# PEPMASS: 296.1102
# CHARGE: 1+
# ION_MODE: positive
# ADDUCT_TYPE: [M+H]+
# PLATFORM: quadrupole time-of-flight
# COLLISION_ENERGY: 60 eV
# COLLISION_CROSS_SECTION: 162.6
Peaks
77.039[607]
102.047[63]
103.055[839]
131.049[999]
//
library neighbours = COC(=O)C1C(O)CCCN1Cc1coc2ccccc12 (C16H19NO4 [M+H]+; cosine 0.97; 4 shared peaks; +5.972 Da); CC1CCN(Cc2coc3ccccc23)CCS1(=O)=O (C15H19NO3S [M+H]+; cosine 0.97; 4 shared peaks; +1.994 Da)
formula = C15H15F2NO3
fragments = 131.049 C9H7O+; 103.055 C8H7+; 102.047 C5H7FO+; 77.039 C3H6FO+
name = 1-[(1-benzofuran-3-yl)methyl]-3,3-difluoropiperidine-4-carboxylic acid
smiles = O=C(O)C1CCN(Cc2coc3ccccc23)CC1(F)F
